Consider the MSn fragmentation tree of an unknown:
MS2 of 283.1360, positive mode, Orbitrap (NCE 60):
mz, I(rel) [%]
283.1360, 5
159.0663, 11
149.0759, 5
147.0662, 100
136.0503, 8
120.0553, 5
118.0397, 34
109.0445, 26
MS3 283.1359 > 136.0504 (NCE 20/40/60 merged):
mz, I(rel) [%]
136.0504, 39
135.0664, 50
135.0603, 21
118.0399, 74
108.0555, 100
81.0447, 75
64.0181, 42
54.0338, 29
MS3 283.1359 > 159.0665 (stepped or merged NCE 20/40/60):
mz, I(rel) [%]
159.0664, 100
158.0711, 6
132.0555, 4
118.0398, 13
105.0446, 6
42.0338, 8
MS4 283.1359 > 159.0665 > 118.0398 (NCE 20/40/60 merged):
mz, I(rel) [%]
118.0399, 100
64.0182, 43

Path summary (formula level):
C16H16FN4+ -(C8H9F)-> C8H7N4+ -(C2H3N)-> C6H4N3+
ADDUCT	[M+H]+
FORMULA	C16H15FN4
SMILES	Fc1ccccc1C1CCN(c2ncnc3[nH]ccc23)C1
